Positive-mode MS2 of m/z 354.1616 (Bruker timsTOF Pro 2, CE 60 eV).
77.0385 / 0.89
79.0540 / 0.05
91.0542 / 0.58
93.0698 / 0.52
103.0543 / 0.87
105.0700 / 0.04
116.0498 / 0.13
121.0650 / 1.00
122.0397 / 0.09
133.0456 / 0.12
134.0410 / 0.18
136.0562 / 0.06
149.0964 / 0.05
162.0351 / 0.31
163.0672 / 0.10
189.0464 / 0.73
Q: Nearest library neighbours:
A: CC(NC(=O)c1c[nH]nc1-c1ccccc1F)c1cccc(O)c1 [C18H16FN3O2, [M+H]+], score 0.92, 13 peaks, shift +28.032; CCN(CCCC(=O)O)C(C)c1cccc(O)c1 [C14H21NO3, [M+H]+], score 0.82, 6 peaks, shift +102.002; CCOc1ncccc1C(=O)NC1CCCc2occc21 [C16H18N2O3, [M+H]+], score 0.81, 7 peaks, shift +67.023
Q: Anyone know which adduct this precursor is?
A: [M+H]+
Q: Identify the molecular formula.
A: C20H20FN3O2
Q: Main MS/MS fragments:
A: 189.0464 C10H6FN2O+; 121.0650 C8H9O+; 103.0543 C8H7+; 91.0542 C7H7+; 77.0385 C6H5+
Q: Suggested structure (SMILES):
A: CCOc1cccc(C(C)NC(=O)c2c[nH]nc2-c2ccccc2F)c1
